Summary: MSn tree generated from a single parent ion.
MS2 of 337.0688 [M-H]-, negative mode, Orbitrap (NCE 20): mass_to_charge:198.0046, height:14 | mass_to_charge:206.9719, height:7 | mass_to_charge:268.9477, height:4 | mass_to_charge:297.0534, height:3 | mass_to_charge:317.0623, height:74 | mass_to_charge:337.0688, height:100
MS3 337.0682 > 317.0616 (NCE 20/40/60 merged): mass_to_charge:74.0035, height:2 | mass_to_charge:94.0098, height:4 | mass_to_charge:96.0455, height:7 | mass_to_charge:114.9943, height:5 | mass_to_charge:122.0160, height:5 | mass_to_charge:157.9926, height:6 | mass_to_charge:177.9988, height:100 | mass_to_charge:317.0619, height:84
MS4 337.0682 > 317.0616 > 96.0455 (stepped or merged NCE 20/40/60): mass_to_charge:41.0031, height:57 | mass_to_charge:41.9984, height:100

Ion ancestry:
C12H13ClF3N4O2- -(FH)-> C12H12ClF2N4O2- -(C7H6ClF2N3O)-> C5H6NO-
Q: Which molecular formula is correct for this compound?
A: C12H14ClF3N4O2
Q: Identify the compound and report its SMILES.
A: O=C(CC1CCCC(=O)N1)Nc1nn(CC(F)(F)F)cc1Cl
